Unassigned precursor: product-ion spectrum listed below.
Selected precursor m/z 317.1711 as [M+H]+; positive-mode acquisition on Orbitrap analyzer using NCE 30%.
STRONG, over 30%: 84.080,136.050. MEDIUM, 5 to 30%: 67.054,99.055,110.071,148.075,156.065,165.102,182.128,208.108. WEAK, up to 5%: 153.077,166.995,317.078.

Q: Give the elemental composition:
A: C15H20N6O2
Q: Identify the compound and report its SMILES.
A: Cc1ncc(NC(=O)NC2CCCC2Oc2cnn(C)c2)cn1
Q: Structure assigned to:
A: rac-3-[(1R,2S)-2-[(1-methyl-1H-pyrazol-4-yl)oxy]cyclopentyl]-1-(2-methylpyrimidin-5-yl)urea
